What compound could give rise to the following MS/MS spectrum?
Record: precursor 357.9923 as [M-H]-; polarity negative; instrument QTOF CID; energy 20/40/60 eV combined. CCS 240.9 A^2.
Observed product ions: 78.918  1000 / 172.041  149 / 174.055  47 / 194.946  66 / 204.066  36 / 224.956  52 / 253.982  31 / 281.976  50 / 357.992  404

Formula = C13H14BrNO6
Name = 2-[1-(7-bromo-1,3-dioxaindan-5-yl)-N-(2-methoxyethyl)formamido]acetic acid
Smiles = COCCN(CC(=O)O)C(=O)c1cc(Br)c2c(c1)OCO2
